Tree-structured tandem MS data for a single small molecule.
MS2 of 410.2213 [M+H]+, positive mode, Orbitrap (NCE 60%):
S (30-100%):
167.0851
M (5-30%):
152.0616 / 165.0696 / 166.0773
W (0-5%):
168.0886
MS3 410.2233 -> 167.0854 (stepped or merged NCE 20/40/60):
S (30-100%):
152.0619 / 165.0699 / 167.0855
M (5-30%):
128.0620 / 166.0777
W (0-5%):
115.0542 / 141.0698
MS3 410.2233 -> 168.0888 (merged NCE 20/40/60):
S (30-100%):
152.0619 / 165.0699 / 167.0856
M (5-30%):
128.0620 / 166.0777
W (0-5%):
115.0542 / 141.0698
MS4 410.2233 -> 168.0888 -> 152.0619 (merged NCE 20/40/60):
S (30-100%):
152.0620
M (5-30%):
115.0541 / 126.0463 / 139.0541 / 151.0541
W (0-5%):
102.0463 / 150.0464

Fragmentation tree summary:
C27H28N3O+ -(C14H17N3O)-> C13H11+
formula	C27H27N3O
smiles	O=C(Cc1c[nH]c2ccccc12)N1CCN(C(c2ccccc2)c2ccccc2)CC1
